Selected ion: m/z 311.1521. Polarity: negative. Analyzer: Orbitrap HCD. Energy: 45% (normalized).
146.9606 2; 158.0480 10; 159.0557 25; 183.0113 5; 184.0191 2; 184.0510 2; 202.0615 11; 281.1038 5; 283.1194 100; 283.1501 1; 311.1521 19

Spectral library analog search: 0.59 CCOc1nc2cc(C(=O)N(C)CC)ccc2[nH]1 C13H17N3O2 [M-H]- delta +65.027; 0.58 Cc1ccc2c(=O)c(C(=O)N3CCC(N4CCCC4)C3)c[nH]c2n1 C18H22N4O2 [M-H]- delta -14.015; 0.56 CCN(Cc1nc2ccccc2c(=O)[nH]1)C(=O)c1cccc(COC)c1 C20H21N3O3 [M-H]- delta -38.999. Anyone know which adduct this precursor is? [M-H]-. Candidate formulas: C9H22ClFN8O (+1.5 ppm), C17H20N4O2 (+2.4 ppm), C15H25N2O3P (-2.9 ppm), C11H22F2N4O4 (-4.9 ppm); 16 CHNOPSFCl formulas within 5 ppm. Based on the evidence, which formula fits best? C17H20N4O2. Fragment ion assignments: 283.1194 C15H15N4O2-, 281.1038 C15H13N4O2-, 202.0615 C10H8N3O2-, 159.0557 C9H7N2O-, 158.0480 C9H6N2O-. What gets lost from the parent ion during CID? C2H4 (ethylene) to 283.1194. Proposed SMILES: Cc1nc2cc(C(=O)NC3CCNC34CCC4)ccc2c(=O)[nH]1.
